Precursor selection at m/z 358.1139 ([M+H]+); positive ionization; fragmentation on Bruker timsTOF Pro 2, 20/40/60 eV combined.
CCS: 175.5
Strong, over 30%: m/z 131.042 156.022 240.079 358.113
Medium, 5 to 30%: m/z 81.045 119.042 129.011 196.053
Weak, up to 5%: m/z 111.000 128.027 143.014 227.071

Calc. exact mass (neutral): 357.1056. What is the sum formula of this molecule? C16H18ClF2N3O2. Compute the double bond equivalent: 8. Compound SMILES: C1CCOC1COc1ccc(Cl)cc1NCc1nccn1C(F)F. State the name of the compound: 5-chloro-N-{[1-(difluoromethyl)-1H-imidazol-2-yl]methyl}-2-[(oxolan-2-yl)methoxy]aniline.
